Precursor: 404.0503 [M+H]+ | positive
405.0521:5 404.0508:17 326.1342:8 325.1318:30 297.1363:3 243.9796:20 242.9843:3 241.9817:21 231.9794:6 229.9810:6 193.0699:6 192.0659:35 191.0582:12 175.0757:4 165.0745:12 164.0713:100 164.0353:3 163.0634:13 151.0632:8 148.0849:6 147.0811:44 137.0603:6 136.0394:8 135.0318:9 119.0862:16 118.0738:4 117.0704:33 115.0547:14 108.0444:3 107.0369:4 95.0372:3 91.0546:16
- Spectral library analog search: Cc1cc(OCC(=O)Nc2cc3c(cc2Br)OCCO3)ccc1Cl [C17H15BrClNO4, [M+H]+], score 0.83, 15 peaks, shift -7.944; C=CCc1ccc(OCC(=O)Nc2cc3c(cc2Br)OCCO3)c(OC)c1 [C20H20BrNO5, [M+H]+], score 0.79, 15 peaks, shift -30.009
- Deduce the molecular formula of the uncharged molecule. C19H18BrNO4
- Class-specific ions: 91.0546 = benzyl/tropylium
- Title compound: N-(7-bromo-2,3-dihydro-1,4-benzodioxin-6-yl)-2-(2,3-dihydro-1H-inden-5-yloxy)acetamide
- SMILES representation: O=C(COc1ccc2c(c1)CCC2)Nc1cc2c(cc1Br)OCCO2
- Instrument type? Bruker timsTOF Pro 2
- Collision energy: stepped 20/40/60 eV
- CCS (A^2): 191.3
